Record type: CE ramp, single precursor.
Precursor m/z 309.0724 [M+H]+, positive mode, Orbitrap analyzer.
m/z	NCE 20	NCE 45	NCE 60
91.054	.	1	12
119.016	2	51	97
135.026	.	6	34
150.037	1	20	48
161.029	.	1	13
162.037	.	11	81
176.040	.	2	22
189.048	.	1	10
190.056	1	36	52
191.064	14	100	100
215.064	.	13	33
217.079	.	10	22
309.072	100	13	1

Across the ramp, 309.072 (C14H17N2O2S2+) is the base peak at the low end and 191.064 (C10H11N2S+) at the high end.
Q: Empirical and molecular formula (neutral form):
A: C14H16N2O2S2
Q: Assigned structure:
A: CN(c1nc(-c2ccccc2)cs1)C1CCS(=O)(=O)C1
